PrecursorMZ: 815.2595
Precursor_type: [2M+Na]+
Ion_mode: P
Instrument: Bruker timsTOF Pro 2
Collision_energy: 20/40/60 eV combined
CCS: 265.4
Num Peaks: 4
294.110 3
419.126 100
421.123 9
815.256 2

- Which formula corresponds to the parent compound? C21H21ClN4O2
